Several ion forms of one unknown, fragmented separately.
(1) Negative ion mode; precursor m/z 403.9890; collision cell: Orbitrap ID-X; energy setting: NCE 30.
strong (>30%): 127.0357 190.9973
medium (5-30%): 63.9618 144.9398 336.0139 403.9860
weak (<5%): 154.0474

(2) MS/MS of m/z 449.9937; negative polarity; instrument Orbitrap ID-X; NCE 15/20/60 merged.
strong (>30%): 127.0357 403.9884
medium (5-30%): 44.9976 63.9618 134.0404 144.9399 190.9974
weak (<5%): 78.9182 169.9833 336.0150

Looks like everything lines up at 404.9963 from 403.9890 as [M-H]-, 404.9955 from 449.9937 as [M+HCOO]- neutral.
FORMULA	C14H14BrF2N3O2S
FRAGMENTS	from the [M-H]- precursor, 63.9618 O2S-
SMILES	O=S(=O)(Cc1cc(F)ccc1F)N1CC(Cn2cc(Br)cn2)C1
